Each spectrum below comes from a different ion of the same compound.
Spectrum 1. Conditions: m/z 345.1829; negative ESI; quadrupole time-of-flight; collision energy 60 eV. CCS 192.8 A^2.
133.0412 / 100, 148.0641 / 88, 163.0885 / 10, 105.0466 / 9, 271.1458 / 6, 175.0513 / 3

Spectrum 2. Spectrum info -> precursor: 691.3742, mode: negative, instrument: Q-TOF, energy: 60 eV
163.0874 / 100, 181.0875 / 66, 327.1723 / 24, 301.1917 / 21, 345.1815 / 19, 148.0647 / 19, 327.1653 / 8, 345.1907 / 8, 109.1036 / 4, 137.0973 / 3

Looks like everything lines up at 346.1902 from 345.1829 as [M-H]-; 346.1907 from 691.3742 as [2M-H]- neutral.
1. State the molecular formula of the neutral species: C19H26N2O4
2. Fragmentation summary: from the [2M-H]- precursor, 345.1815 C19H25N2O4-; 327.1723 C19H23N2O3-; 301.1917 C18H25N2O2-; 181.0875 C10H13O3-; 163.0874 C9H11N2O-
3. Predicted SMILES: CC(=O)N(C)c1ccc(NC(=O)CC2(C(=O)O)CCCCCC2)cc1
4. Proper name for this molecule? 1-({[4-(N-methylacetamido)phenyl]carbamoyl}methyl)cycloheptane-1-carboxylic acid
